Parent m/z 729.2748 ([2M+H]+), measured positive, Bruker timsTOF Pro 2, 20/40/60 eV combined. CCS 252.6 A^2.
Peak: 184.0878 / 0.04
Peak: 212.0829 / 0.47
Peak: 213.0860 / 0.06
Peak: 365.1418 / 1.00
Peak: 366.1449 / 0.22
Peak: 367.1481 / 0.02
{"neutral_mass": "364.1336", "formula": "C20H17FN4O2", "precursor_ion": "C40H35F2N8O4+", "smiles": "O=C(c1cccc(Nc2ccc(C)nn2)c1)N1CCOc2ccc(F)cc21"}
